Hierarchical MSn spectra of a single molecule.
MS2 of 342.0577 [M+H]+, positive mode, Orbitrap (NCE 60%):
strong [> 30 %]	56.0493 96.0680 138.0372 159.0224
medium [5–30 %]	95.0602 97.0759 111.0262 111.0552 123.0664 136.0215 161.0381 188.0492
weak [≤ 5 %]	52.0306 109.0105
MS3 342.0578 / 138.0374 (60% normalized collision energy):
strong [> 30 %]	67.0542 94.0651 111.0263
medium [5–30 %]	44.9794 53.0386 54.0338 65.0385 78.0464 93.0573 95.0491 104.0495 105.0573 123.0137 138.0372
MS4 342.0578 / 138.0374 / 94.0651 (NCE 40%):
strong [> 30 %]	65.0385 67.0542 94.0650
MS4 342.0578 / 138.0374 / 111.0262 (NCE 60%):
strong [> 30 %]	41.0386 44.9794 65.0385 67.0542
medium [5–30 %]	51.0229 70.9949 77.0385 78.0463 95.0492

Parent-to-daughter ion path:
C13H16N3O4S2+, minus C6H8N2O4S gives C7H8NS+, minus CS gives C6H8N+
C13H16N3O4S2+, minus C6H8N2O4S gives C7H8NS+, minus CHN gives C6H7S+
1. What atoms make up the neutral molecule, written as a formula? C13H15N3O4S2
2. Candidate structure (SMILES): Cc1c(S(=O)(=O)N2CCc3sccc3C2C(=O)O)cnn1C
